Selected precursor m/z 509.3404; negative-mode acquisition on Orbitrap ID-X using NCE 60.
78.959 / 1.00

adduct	[M-H]-
formula	C29H51O5P
fragments	78.959 O3P-
smiles	Cc1c(C)c2c(c(C)c1OP(=O)(O)O)CCC(C)(CCCC(C)CCCC(C)CCCC(C)C)O2
name	alpha-Tocopherol phosphate
